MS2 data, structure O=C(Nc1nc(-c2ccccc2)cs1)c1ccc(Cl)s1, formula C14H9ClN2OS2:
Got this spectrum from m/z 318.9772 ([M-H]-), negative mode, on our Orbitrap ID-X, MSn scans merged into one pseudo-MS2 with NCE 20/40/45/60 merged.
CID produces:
M/Z	rel. int.
49.0082	0.06
56.9803	0.30
80.9802	0.92
101.0397	0.04
116.9567	0.81
133.0117	0.83
175.0329	0.04
184.9580	0.07
201.0121	0.07
282.9998	0.03
318.9764	1.00
